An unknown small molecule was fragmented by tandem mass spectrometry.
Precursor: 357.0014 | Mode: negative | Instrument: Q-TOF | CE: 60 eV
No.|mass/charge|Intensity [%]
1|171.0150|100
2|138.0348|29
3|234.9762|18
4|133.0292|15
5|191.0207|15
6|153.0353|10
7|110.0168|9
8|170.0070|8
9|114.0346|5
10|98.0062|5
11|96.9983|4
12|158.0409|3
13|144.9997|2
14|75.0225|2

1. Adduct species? [M-H]-
2. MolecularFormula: C13H11FN2O5S2
3. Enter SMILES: COC(=O)c1ccc(S(=O)(=O)Nc2ccsc2C(N)=O)c(F)c1
